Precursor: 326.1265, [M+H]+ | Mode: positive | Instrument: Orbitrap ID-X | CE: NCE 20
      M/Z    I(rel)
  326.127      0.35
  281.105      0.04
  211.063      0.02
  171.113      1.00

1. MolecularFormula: C15H20ClN3O3
2. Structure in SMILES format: CC(C(=O)Nc1ccccc1Cl)N1CCC(O)(C(N)=O)CC1
